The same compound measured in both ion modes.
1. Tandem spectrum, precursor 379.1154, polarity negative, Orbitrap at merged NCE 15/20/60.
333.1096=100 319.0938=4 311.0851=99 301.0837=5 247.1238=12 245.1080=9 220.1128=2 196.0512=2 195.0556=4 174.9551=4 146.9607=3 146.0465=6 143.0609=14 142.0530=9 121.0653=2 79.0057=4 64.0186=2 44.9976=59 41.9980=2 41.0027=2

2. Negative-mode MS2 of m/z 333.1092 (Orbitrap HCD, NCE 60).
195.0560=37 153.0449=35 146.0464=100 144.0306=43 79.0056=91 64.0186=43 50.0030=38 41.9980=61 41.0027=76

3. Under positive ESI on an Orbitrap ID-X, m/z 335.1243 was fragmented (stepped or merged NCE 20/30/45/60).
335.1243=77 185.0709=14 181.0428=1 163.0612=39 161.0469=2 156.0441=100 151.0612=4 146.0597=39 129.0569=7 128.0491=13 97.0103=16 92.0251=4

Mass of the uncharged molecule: 334.1172 from 379.1154 as [M+HCOO]-, 334.1165 from 333.1092 as [M-H]-, 334.1170 from 335.1243 as [M+H]+.
1. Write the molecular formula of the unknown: C17H14N6O2
2. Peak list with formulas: from the [M-H]- precursor, 153.0449 C10H5N2-; 146.0464 C6H4N5-; 144.0306 C6H2N5-; 41.9980 CNO-; 41.0027 C2HO-
3. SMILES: COc1ccc2nnc(CNC(=O)c3ccc4ncccc4c3)n2n1
